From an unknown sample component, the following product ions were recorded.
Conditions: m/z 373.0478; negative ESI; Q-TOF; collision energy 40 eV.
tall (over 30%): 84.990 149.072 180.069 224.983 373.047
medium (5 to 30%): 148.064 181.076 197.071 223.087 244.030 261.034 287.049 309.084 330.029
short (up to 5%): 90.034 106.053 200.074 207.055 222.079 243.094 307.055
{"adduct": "[M-H]-", "neutral_mass": "374.0548", "precursor_ion": "C15H12F3N2O4S-", "fragments": "330.029 C13H9F3N2O3S-, 287.049 C14H11N2O3S-, 261.034 C12H9N2O3S-, 149.072 C8H9N2O-, 148.064 C8H8N2O-, 90.034 C6H4N-, 84.990 CF3O-", "formula": "C15H13F3N2O4S", "smiles": "CC(=O)Nc1ccc(NS(=O)(=O)c2cccc(OC(F)(F)F)c2)cc1"}
